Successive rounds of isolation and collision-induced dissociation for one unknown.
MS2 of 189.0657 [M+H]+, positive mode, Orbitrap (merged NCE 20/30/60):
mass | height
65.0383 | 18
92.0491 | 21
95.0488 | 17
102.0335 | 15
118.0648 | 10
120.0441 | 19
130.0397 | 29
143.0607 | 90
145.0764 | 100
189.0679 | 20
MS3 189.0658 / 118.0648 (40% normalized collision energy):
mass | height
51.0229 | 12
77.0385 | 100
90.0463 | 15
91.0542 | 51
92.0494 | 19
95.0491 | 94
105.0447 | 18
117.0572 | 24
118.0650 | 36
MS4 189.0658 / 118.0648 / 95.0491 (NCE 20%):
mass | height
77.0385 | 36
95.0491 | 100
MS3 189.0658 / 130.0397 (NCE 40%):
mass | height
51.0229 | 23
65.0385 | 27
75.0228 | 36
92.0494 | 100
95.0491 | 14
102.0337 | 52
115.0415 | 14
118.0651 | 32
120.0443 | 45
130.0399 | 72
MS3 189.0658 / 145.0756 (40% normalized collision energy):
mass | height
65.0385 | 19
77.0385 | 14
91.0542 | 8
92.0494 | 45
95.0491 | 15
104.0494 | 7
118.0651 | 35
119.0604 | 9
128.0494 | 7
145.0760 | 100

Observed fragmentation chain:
C10H9N2O2+, minus CO2 gives C9H9N2+
formula: C10H8N2O2
smiles: Cc1nc2ccccc2nc1C(=O)O
